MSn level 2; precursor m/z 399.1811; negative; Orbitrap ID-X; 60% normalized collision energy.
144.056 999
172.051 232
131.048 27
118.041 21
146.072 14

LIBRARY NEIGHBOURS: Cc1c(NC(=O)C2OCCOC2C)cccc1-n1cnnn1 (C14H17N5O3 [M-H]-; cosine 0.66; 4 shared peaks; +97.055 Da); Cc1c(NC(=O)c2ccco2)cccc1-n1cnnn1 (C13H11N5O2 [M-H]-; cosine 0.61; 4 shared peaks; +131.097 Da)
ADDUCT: [M-H]-
NEUTRAL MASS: 400.1899
CANDIDATE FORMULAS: C13H26F2N6O6 (+0.5 ppm), C14H22F2N10O2 (-2.9 ppm), C16H25F5N4O2 (-3.5 ppm), C24H24N4O2 (-3.9 ppm); 47 CHNOPSFCl formulas within 5 ppm
FORMULA: C24H24N4O2
RDBE: 15
SMILES: O=C(CCc1nc2ncccc2[nH]1)N(Cc1ccccc1)CC(O)c1ccccc1
